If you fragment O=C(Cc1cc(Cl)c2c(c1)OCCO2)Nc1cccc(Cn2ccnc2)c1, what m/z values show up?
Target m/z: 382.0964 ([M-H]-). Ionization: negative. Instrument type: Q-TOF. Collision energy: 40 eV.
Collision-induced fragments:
large	154.991
medium	198.065 180.970
small	183.021 172.088 118.030
CCS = 202.1
